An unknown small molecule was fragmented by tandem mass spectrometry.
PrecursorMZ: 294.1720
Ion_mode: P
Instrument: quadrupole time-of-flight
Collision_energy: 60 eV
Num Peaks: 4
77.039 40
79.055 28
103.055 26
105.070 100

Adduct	[M+H]+
Neutral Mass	293.1640
Precursor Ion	C17H20N5+
Fragments	105.070 C8H9+, 79.055 C6H7+, 77.039 C6H5+
Diagnostic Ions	77.039 = phenyl
Formula	C17H19N5
Rdbe	11
Groups	tertiary amine, aniline nitrogen, nitrile, benzene ring, piperazine
Smiles	Cc1ccccc1CN1CCN(c2nccnc2C#N)CC1
